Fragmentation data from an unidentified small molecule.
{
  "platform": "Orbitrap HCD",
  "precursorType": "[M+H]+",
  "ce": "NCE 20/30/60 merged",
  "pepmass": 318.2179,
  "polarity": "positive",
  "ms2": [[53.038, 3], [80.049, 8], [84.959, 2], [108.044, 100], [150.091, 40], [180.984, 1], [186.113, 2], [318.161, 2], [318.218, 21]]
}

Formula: C18H27N3O2
Groups: amide, tertiary amine, pyridine, pyrrolidine
Smiles: CCCOc1ccc(CN2CCC(NC(=O)C3CCC3)C2)cn1
Name: N-{1-[(6-PROPOXYPYRIDIN-3-YL)METHYL]PYRROLIDIN-3-YL}CYCLOBUTANECARBOXAMIDE
